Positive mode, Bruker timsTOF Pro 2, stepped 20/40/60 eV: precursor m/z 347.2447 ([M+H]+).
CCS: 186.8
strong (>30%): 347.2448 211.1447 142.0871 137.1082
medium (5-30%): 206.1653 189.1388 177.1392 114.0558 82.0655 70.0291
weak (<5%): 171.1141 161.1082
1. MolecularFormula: C19H30N4O2
2. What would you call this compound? 3-[2-(1-methyl-4,5,6,7-tetrahydro-1H-1,3-benzodiazol-2-yl)pyrrolidin-1-yl]-1-(morpholin-4-yl)propan-1-one
3. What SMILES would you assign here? Cn1c(C2CCCN2CCC(=O)N2CCOCC2)nc2c1CCCC2
